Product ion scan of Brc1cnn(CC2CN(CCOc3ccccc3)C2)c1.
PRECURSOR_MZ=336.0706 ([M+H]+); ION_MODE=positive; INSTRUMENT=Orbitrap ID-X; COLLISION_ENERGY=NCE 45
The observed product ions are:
44.050 : 22.3 "C2H6N+"
55.054 : 3.5 "C4H7+"
56.049 : 76.0 "C3H6N+"
57.057 : 11.5 "C3H7N+"
82.065 : 5.9 "C5H8N+"
84.081 : 2.4 "C5H10N+"
91.054 : 9.5 "C7H7+"
93.070 : 9.2 "C7H9+"
96.081 : 2.4 "C6H10N+"
105.070 : 8.9 "C8H9+"
107.049 : 5.9 "C7H7O+"
119.049 : 8.4 "C8H7O+"
121.065 : 30.8 "C8H9O+"
133.065 : 14.1 "C9H9O+"
150.091 : 100.0 "C9H12NO+"
158.955 : 3.7 "C4H4BrN2+"
184.971 : 11.8 "C6H6BrN2+"
198.987 : 7.3 "C7H8BrN2+"
201.002 : 16.8 "C7H10BrN2+"
336.071 : 10.3 "C15H19BrN3O+"
